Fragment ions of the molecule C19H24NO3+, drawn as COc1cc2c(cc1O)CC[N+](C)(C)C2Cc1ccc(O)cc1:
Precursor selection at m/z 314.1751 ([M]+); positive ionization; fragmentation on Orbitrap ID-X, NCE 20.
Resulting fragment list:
  Mz 58.0650 Int 0.217
  Mz 107.0490 Int 0.043
  Mz 269.1172 Int 0.147
  Mz 271.1328 Int 0.032
  Mz 314.1748 Int 1.000
